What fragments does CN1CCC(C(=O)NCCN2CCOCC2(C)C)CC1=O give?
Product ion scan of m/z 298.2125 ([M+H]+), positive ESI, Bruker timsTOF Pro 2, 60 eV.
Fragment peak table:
<72.046, 6> <C3H6NO+>, <79.055, 4> <C6H7+>, <81.034, 15> <C5H5O+>, <84.082, 5> <C5H10N+>, <94.066, 27> <C6H8N+>,
<96.081, 10> <C6H10N+>, <106.066, 5> <C7H8N+>, <110.061, 9> <C6H8NO+>, <111.093, 5> <C6H11N2+>, <112.076, 100> <C6H10NO+>,
<122.061, 7> <C7H8NO+>, <124.076, 50> <C7H10NO+>, <139.087, 34> <C7H11N2O+>, <140.071, 6> <C7H10NO2+>, <152.071, 30> <C8H10NO2+>,
<183.114, 6> <C9H15N2O2+>
CCS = 163.6
